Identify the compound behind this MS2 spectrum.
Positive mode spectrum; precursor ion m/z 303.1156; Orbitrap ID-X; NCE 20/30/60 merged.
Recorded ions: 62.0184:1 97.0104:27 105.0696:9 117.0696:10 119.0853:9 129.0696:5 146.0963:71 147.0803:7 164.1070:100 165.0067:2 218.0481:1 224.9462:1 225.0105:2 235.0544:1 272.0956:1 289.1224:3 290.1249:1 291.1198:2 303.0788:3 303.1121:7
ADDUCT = [M+H]+
NEUTRAL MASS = 302.1089
FORMULA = C16H18N2O2S
SMILES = O=C(NCc1cccs1)NCC1Cc2ccccc2CO1
